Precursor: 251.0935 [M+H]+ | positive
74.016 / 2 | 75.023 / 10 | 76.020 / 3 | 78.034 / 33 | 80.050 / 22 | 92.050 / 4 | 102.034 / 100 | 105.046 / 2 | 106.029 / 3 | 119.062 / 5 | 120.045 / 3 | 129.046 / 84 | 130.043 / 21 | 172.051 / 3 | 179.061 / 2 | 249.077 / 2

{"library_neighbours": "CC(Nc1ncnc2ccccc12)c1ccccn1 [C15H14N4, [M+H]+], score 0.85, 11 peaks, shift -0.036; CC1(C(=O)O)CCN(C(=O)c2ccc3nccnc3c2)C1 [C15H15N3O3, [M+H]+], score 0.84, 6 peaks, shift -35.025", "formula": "C14H10N4O", "groups": "amide; benzene ring; pyridine", "smiles": "O=C(Nc1cnc2ccccc2n1)c1cccnc1", "instrument": "Bruker timsTOF Pro 2", "collision_energy": "60 eV", "ccs": "157.8"}
